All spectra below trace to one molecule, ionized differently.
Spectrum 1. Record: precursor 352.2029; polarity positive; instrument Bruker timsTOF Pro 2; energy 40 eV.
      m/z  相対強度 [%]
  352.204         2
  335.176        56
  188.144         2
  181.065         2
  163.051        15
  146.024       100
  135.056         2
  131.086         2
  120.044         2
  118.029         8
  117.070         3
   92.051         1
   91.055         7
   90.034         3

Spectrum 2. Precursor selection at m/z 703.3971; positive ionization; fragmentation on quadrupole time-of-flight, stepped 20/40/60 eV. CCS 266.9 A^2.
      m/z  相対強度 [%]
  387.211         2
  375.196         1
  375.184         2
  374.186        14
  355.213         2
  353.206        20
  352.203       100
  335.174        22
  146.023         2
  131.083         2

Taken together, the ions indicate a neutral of 351.1956 from 352.2029 as [M+H]+; 351.1949 from 703.3971 as [2M+H]+.
1. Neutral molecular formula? C21H25N3O2
2. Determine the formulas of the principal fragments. from the [2M+H]+ precursor, 352.203 C21H26N3O2+, 335.174 C21H23N2O2+
3. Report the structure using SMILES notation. NC(=O)Nc1cccc(C(=O)N2CCC(CCc3ccccc3)CC2)c1
